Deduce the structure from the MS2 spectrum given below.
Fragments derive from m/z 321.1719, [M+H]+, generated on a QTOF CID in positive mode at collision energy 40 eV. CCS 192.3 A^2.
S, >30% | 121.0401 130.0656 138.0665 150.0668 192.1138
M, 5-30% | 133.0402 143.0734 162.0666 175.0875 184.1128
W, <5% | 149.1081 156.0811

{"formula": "C19H20N4O", "smiles": "c12ccccc1[nH]c(CNC(=O)c1ccc(NCC3CC3)nc1)c2"}
